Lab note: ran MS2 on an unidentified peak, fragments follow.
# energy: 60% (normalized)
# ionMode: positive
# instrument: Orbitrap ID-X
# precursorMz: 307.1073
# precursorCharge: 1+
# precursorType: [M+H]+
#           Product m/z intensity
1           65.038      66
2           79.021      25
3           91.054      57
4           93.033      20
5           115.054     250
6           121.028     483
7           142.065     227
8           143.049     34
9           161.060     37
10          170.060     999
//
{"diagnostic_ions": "91.054 = benzyl/tropylium", "formula": "C18H14N2O3", "class": "Naphthalenes / Naphthols and derivatives", "name": "HNASH", "smiles": "O=C(NN=Cc1c(O)ccc2ccccc12)c1ccccc1O"}
